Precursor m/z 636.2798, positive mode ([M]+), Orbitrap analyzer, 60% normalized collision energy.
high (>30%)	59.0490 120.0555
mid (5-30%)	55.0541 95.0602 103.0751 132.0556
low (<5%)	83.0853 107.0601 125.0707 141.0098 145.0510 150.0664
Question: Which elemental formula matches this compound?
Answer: C30H43ClN5O8+
Question: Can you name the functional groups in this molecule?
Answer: methoxy, nitrile, guanidine, benzene ring, pyridine, aryl chloride
Question: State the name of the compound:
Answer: Teglarinad
Question: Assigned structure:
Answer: COCCOCCOCCOCCOC(=O)OC[n+]1ccc(NC(=NCCCCCCOc2ccc(Cl)cc2)NC#N)cc1
